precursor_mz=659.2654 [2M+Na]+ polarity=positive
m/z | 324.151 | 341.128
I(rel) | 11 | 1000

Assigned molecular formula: C17H19FN2O3
Precursor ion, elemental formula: C34H38F2N4NaO6+
Fragment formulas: 341.128 C17H19FN2NaO3+
Instrument: Bruker timsTOF Pro 2
Which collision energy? 60 eV
Collision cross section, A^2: 244.0
